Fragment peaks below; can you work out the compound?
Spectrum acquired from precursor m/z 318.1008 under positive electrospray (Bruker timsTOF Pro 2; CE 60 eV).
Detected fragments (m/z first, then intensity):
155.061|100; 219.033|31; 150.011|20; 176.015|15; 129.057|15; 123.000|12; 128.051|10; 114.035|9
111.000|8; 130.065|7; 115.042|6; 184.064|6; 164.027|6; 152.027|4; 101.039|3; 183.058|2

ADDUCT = [M+H]+
FORMULA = C16H16ClN3O2
SMILES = Cc1cc(C(=O)N2CCC23COC3)nn1-c1ccc(Cl)cc1
NAME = 1-[1-(4-chlorophenyl)-5-methyl-1H-pyrazole-3-carbonyl]-6-oxa-1-azaspiro[3.3]heptane
